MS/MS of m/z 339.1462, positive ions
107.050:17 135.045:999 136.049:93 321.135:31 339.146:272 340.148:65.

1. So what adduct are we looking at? [M+H]+
2. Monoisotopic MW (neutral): 338.1379
3. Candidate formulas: C15H25ClF2N2S (-1.7 ppm), C18H18N4O3 (+3.1 ppm), C16H20F2N4S (+3.7 ppm), C18H26O2S2 (+4.4 ppm), C15H20ClFN6 (-9.7 ppm); 51 CHNOPSFCl formulas within 10 ppm
4. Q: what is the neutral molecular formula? C18H18N4O3
5. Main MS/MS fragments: 321.135 C18H17N4O2+; 135.045 C8H7O2+
6. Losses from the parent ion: H2O (water) to 321.135
7. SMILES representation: COc1cccc(C(=O)Nc2cccc(OCCn3cncn3)c2)c1
8. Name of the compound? 3-methoxy-N-{3-[2-(1H-1,2,4-triazol-1-yl)ethoxy]phenyl}benzamide
9. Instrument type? Bruker timsTOF Pro 2
10. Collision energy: 20 eV
11. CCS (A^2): 178.6
